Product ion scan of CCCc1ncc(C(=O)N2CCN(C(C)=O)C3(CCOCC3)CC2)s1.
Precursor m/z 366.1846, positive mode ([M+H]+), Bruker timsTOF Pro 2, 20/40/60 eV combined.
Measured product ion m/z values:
Intense, over 30%: 126.038	154.033	197.075	256.112	366.185
Moderate, 5 to 30%: 85.076	195.150	268.112
